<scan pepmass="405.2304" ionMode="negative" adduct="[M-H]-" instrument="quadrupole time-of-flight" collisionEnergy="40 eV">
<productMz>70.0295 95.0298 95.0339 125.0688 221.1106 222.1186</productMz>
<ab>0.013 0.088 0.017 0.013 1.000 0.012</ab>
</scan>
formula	C21H31FN4O3
smiles	CC(C)(CNC(=O)N1CCC(NC(=O)c2ccc(F)cc2)CC1)N1CCOCC1
name	4-(4-fluorobenzamido)-N-[2-methyl-2-(morpholin-4-yl)propyl]piperidine-1-carboxamide
